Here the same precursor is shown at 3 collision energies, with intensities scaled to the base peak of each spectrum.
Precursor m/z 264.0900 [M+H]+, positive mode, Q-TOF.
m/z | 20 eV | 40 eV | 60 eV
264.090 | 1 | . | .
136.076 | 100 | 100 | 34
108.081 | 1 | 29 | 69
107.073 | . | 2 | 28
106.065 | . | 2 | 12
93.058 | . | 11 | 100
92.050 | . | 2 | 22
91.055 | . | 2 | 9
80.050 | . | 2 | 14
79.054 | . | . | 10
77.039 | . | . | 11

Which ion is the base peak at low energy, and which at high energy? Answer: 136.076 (C8H10NO+) and 93.058 (C6H7N+), respectively.
1. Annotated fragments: 136.076 C8H10NO+, 108.081 C7H10N+, 107.073 C7H9N+, 106.065 C7H8N+, 93.058 C6H7N+, 92.050 C6H6N+, 80.050 C5H6N+
2. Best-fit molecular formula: C13H14ClN3O
3. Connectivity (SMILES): c1(NCc2c(C)cc(C)[nH]c2=O)ccc(Cl)cn1
